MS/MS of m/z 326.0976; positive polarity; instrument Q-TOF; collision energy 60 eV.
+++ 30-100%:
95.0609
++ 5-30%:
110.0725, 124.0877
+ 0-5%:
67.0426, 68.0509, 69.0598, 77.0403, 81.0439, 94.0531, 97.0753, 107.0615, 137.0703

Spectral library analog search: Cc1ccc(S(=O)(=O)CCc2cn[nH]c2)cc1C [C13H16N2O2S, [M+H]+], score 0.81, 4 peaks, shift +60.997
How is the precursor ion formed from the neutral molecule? [M+H]+
Monoisotopic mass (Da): 325.0896
Empirical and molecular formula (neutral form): C14H16FN3O3S
Which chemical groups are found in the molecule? amide; sulfone; benzene ring; pyrazole; aryl fluoride
Elucidated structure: CN(Cc1cnn(C)c1)C(=O)CS(=O)(=O)c1ccc(F)cc1
